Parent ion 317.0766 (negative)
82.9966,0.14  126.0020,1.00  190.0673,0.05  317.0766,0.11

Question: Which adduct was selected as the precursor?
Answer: [M-H]-
Question: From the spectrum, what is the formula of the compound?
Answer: C16H15FN2O2S
Question: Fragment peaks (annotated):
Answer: 190.0673 C11H9FNO-, 126.0020 C5H4NOS-, 82.9966 C4H3S-
Question: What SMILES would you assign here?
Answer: NC(=O)c1csc(C(=O)NC(c2ccc(F)cc2)C2CC2)c1
Question: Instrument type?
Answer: Bruker timsTOF Pro 2
Question: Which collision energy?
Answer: 20/40/60 eV combined
Question: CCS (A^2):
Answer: 177.3
